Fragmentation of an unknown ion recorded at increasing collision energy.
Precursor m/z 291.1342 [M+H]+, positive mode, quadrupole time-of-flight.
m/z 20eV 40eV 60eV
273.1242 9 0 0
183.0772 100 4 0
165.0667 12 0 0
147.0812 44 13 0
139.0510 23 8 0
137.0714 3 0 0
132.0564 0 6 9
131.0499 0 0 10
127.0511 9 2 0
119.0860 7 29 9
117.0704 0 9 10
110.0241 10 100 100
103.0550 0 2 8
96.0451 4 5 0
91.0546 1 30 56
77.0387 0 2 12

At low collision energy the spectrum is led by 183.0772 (C8H11N2O3+); at high energy, 110.0241 (C5H4NO2+) takes over.
Question: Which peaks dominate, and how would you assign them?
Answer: 183.0772 C8H11N2O3+, 165.0667 C8H9N2O2+, 147.0812 C10H11O+, 139.0510 C6H7N2O2+, 119.0860 C9H11+, 117.0704 C9H9+, 110.0241 C5H4NO2+, 91.0546 C7H7+
Question: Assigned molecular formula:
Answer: C15H18N2O4
Question: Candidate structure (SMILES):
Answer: Cc1cccc(OCC(O)CNC(=O)c2cc(C)on2)c1
Question: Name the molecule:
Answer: N-[2-hydroxy-3-(3-methylphenoxy)propyl]-5-methyl-1,2-oxazole-3-carboxamide
